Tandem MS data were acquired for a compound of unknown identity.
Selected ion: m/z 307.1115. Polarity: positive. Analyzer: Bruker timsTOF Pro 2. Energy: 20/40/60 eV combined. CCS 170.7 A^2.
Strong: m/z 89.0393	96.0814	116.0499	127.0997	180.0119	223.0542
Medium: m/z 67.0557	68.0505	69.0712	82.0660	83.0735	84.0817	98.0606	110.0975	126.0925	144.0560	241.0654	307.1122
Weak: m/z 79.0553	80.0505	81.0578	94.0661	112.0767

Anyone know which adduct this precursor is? [M+H]+. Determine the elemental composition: C15H18N2O3S. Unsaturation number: 8. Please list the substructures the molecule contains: nitrile, sulfonamide, benzene ring. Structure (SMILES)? Cc1cc(S(=O)(=O)N2CCOCC3(CC3)C2)ccc1C#N. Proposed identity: 2-methyl-4-{5-oxa-8-azaspiro[2.6]nonane-8-sulfonyl}benzonitrile.
